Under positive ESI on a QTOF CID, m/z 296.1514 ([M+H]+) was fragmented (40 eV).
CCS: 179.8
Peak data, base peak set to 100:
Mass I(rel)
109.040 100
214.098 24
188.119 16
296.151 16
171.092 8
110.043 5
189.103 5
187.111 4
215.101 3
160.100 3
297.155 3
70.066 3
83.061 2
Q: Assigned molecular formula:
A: C16H17N5O
Q: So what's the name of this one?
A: N-[3-(4,5-dimethyl-1H-imidazol-2-yl)phenyl]-1-methyl-1H-pyrazole-4-carboxamide
Q: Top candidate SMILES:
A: Cc1nc(-c2cccc(NC(=O)c3cnn(C)c3)c2)[nH]c1C
